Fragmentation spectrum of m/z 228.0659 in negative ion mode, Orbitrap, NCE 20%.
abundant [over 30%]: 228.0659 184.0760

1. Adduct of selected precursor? [M-H]-
2. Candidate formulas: C7H12N5O2P (+1.4 ppm), C8H11F4NO2 (+2.6 ppm), C13H11NO3 (-3.1 ppm), C5H13ClFN5O2 (-4.4 ppm); 7 CHNOPSFCl formulas within 5 ppm
3. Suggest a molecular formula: C13H11NO3
4. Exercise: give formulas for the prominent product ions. 184.0760 C12H10NO-
5. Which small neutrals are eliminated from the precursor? CO2 (carbon dioxide) to 184.0760
6. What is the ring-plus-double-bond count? 9
7. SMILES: Cc1[nH]c(=O)c(C(=O)O)cc1-c1ccccc1
